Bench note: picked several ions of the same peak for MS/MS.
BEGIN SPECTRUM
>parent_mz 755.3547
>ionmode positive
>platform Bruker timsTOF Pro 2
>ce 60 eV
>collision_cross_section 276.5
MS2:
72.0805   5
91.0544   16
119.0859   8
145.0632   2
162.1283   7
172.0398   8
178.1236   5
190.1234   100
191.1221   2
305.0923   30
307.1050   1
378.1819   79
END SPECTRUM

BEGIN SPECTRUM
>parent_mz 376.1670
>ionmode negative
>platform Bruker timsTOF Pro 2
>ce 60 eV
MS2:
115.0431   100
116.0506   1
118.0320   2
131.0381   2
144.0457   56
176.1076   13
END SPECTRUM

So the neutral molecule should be 377.1737 from 755.3547 as [2M+H]+; 377.1743 from 376.1670 as [M-H]-.
Question: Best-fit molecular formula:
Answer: C22H23N3O3
Question: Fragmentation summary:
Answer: from the [2M+H]+ precursor, 378.1819 C22H24N3O3+, 305.0923 C18H13N2O3+, 190.1234 C12H16NO+, 172.0398 C10H6NO2+, 91.0544 C7H7+
Question: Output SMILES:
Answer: CCN(CC)C(=O)c1ccc(CNC(=O)c2ccc(-c3cnco3)cc2)cc1
